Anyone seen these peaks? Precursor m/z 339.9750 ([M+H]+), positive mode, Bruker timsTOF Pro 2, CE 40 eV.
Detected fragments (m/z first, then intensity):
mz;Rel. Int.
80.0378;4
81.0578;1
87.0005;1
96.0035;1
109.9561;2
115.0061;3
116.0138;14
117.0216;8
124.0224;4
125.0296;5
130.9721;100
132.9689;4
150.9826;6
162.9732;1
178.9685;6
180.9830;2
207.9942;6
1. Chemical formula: C10H11Cl2N3O2S2
2. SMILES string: CN(Cc1ccc(Cl)s1)S(=O)(=O)c1c(Cl)cnn1C
